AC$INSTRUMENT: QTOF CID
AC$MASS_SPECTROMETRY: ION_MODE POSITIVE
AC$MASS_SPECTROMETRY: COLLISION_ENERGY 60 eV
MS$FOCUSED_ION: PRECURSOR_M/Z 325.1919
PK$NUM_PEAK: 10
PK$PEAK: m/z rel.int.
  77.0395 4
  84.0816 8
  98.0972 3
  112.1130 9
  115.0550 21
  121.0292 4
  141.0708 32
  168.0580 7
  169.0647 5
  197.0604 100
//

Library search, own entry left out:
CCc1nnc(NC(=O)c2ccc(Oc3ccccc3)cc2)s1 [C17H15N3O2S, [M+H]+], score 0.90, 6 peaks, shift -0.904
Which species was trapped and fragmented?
[M+H]+
Formulas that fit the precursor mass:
C20H24N2O2 (+2.6 ppm), C15H25ClN6 (+5.2 ppm), C15H22F2N6 (-8.6 ppm), C14H29ClN2O4 (+9.4 ppm); 28 CHNOPSFCl formulas within 10 ppm
State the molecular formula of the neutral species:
C20H24N2O2
Q: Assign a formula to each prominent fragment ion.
197.0604 C13H9O2+; 141.0708 C11H9+; 112.1130 C7H14N+
Diagnostic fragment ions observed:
77.0395 = phenyl
Predicted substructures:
amide, tertiary amine, benzene ring, pyrrolidine
Proposed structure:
CCN1CCCC1CNC(=O)c1ccccc1Oc1ccccc1
